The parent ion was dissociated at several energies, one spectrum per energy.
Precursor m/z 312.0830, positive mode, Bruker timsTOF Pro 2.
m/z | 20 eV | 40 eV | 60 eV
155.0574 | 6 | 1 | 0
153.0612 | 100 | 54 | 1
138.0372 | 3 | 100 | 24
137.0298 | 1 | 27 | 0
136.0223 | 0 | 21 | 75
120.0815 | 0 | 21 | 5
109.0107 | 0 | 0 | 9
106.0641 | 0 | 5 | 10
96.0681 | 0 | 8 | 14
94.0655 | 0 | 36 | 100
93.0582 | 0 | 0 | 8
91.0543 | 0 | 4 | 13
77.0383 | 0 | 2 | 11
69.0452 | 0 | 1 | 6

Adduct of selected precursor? [M+H]+
Assigned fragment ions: 153.0612 C8H11NS+; 138.0372 C7H8NS+; 137.0298 C7H7NS+; 136.0223 C7H6NS+; 106.0641 C7H8N+; 96.0681 C5H8N2+; 91.0543 C7H7+; 77.0383 C6H5+
State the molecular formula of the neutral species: C13H17N3O2S2
Assigned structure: CCn1cc(S(=O)(=O)N(C)c2ccccc2SC)cn1
